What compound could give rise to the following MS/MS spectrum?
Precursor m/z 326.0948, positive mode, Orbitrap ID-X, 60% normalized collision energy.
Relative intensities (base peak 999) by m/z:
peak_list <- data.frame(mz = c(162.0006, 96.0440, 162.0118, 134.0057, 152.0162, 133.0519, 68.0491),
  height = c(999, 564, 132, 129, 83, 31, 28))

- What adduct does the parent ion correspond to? [M+H]+
- Formula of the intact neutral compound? C17H15N3O2S
- Assigned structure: O=C(c1ccc2ncsc2c1)N1CC(COc2cccnc2)C1
